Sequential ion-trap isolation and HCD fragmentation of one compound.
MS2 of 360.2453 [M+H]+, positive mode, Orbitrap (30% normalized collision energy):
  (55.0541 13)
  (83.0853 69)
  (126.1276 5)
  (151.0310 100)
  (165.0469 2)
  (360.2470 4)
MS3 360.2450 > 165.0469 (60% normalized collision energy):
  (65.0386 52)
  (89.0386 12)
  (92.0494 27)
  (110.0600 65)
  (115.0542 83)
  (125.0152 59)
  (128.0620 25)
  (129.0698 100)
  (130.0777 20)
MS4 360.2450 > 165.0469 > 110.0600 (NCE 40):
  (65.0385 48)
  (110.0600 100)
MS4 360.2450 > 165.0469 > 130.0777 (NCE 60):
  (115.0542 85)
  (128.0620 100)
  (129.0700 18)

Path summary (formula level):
C23H35ClN+ -(C13H25N)-> C10H10Cl+ -(Cl)-> C10H10+
Formula:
C23H34ClN
SMILES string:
Clc1cc(C=CCN(CC)C2CCCCC2)ccc1C1CCCCC1
